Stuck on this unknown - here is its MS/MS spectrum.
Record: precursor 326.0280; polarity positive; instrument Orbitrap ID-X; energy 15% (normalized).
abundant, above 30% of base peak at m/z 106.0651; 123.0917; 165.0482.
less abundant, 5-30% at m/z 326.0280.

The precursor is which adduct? [M+H]+
What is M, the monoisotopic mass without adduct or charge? 325.0207
Which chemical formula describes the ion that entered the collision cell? C14H14Cl2N3S+
Major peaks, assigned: 165.0482 C8H9N2S+, 123.0917 C7H11N2+, 106.0651 C7H8N+
Which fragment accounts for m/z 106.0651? C7H8N+
Neutral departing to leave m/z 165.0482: C6H5Cl2N
From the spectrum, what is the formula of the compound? C14H13Cl2N3S
Unsaturation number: 9
Groups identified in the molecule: aniline nitrogen; benzene ring; pyridine; aryl chloride
Can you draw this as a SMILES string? S=C(NCCc1ccccn1)Nc1ccc(Cl)c(Cl)c1
